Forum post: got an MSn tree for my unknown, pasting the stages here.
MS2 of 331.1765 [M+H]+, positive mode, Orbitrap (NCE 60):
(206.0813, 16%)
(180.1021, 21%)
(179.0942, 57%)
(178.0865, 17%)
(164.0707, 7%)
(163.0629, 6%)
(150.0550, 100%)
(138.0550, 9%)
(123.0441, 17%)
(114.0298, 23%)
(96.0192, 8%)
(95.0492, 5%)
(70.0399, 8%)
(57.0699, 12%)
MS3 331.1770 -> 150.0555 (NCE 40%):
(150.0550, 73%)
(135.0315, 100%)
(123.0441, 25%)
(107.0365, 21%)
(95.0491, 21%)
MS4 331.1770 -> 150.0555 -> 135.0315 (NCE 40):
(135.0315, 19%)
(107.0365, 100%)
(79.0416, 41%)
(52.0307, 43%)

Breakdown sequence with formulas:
C17H23N4O3+ -(C9H15N3O)-> C8H8NO2+ -(CH3)-> C7H5NO2+
{"formula": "C17H22N4O3", "smiles": "COc1ccc2c(c1)N(C(=O)c1ncn(C(C)(C)C)n1)CC(C)O2"}
